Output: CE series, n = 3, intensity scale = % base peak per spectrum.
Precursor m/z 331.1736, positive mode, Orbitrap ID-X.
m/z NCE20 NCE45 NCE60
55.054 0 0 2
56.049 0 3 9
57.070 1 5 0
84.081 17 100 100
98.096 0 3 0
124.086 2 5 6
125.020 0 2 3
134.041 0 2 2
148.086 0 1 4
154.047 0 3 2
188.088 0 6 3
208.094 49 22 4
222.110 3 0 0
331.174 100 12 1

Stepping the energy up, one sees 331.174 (C15H22F3N4O+) lose its lead to 84.081 (C5H10N+).
1. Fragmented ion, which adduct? [M+H]+
2. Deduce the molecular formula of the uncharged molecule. C15H21F3N4O
3. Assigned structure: Cc1cnc(N(C)C2CCCN(C(=O)CCC(F)(F)F)C2)nc1
